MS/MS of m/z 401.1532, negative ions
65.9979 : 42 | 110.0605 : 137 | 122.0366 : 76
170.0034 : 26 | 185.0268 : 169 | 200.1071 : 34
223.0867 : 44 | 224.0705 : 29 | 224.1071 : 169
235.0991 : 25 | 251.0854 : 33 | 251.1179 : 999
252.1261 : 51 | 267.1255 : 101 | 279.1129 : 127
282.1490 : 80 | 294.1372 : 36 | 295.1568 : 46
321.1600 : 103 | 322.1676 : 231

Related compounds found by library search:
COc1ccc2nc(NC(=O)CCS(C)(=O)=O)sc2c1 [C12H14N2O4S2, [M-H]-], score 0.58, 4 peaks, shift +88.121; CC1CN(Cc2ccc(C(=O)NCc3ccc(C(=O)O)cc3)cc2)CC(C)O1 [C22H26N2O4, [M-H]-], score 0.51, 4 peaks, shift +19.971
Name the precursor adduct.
[M-H]-
Mass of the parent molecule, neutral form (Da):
402.1613
Formula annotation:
C21H26N2O4S
Canonical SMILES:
COc1ccc(S(=O)(=O)Nc2ccc3c(c2)CCCN3C(=O)C(C)C)cc1C
Instrument:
Orbitrap ID-X
Which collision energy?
NCE 60
